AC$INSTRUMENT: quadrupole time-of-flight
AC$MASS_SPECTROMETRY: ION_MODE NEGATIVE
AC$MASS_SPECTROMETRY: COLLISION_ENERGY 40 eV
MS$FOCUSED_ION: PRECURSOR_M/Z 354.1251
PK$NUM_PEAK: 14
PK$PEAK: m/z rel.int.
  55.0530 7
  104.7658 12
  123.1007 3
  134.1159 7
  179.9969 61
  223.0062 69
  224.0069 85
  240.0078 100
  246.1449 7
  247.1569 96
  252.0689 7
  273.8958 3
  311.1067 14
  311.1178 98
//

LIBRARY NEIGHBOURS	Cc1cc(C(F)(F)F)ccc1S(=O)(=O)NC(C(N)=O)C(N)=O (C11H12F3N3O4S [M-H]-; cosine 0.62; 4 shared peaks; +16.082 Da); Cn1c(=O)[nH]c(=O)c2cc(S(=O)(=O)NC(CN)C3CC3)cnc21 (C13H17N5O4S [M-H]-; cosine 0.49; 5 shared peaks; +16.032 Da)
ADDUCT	[M-H]-
FORMULA	C14H21N5O4S
FRAGMENTS	311.1178 C13H19N4O3S-, 240.0078 C8H6N3O4S-
RDBE	7
SMILES	CCC(N)(CC)CNS(=O)(=O)c1cnc2c(c1)c(=O)[nH]c(=O)n2C
